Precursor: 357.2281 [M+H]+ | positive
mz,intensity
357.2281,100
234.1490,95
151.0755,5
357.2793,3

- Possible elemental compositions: C10H26F2N10O2 (0.0 ppm), C12H32N6O4S (+0.7 ppm), C20H28N4O2 (-1.1 ppm), C17H29FN4O3 (-4.3 ppm); 18 CHNOPSFCl formulas within 5 ppm
- MolecularFormula: C20H28N4O2
- Give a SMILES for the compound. COc1cc(CN2CCCC(N(C)c3ncc(C)cn3)C2)cc(OC)c1
- Instrument: Orbitrap ID-X
- Collision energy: NCE 20
